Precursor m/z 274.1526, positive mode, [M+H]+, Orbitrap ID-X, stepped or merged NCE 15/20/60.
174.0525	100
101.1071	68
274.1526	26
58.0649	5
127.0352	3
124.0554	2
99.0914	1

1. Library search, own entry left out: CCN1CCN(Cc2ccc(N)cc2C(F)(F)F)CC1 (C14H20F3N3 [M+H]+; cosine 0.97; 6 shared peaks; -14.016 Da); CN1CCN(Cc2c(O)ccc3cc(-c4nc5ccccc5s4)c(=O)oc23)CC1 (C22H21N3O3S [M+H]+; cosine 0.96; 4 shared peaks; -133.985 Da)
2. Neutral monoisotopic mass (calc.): 273.1453
3. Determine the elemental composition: C13H18F3N3
4. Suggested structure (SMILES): CN1CCN(Cc2ccc(N)cc2C(F)(F)F)CC1
